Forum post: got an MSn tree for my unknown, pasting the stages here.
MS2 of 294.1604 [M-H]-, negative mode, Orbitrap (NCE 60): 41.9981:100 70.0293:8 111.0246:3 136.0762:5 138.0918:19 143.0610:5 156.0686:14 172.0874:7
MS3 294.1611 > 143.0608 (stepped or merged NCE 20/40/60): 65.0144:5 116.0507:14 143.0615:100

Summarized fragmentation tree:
C18H20N3O- -(C9H13NO)-> C9H7N2-
formula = C18H21N3O
name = N-{[4-(1H-imidazol-4-yl)phenyl]methyl}spiro[2.4]heptane-1-carboxamide
smiles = O=C(NCc1ccc(-c2cnc[nH]2)cc1)C1CC12CCCC2
